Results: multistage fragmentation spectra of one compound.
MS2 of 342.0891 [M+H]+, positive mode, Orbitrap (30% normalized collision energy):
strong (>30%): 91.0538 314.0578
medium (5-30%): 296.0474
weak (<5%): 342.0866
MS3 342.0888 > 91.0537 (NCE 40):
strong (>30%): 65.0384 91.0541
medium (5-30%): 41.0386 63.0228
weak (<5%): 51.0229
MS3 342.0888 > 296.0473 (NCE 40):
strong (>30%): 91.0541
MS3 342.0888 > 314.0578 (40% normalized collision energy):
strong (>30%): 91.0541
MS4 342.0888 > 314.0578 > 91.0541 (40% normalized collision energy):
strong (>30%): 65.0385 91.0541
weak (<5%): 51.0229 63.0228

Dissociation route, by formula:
C19H17ClNO3+ -(C12H10ClNO3)-> C7H7+
C19H17ClNO3+ -(C2H6O)-> C17H11ClNO2+
C19H17ClNO3+ -(C2H4)-> C17H13ClNO3+ -(C10H6ClNO3)-> C7H7+
Suggest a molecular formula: C19H16ClNO3. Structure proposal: c1cccc(COc2c(C(=O)OCC)cnc3cc(Cl)ccc23)c1.
